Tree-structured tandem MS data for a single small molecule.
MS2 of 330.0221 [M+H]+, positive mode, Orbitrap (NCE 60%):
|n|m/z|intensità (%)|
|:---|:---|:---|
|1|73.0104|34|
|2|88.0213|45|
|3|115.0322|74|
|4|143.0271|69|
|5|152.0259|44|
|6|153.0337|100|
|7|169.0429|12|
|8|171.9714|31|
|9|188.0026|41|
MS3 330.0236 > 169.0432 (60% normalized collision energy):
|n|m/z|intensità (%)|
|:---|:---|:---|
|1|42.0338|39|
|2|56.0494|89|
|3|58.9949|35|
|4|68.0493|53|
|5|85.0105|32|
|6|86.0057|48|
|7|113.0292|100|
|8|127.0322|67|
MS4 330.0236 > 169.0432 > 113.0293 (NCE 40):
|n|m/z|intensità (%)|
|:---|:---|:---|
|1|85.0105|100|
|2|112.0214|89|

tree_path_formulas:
C13H14Cl2N3OS+ -(C6H5Cl2N)-> C7H9N2OS+ -(C2H2NO)-> C5H7NS+
{"formula": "C13H13Cl2N3OS", "smiles": "O=C1CSC(N2CCN(c3ccc(Cl)c(Cl)c3)CC2)=N1"}
